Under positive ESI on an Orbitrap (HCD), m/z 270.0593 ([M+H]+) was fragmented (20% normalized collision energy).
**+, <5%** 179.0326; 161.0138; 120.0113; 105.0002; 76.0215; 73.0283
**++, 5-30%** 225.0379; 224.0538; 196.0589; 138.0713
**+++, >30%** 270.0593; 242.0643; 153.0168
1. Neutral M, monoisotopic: 269.0522
2. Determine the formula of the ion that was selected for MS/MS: C12H13FNO3S+
3. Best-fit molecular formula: C12H12FNO3S
4. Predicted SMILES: O=C(O)C1CSC(Cc2ccccc2F)C(=O)N1
